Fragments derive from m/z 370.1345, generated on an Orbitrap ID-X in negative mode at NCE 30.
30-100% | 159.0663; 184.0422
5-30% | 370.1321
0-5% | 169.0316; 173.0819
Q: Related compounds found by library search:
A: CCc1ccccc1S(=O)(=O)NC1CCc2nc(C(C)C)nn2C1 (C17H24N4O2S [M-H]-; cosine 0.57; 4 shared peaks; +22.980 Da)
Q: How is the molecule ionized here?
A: [M-H]-
Q: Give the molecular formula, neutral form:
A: C18H21N5O2S
Q: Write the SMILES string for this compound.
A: Cc1ccc(C)c(S(=O)(=O)NCCNc2ccc(-n3cccc3)nn2)c1
